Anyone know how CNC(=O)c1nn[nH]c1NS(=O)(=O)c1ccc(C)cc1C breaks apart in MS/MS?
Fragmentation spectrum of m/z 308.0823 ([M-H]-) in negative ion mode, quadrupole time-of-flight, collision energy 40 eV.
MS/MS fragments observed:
             m/e    INTENSITY (%)
        209.0388                5
        187.0979                9
        184.0432                7
        169.0326              100
        135.0282                3
        123.0314                6
        121.0662                3
        105.0704               63
         63.9619                4
CCS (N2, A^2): 169.0
